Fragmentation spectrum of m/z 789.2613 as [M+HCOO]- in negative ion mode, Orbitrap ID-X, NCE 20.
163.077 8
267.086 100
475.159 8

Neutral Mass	744.2629
Formula	C37H44O16
Class	Carbohydrates and carbohydrate conjugates
Smiles	CC(=O)OC(C)C(O)(Cc1ccc(O)cc1)C(=O)OC(C)C(O)(Cc1ccc(O)cc1)C(=O)OCc1ccc(OC2OC(CO)C(O)C(O)C2O)cc1
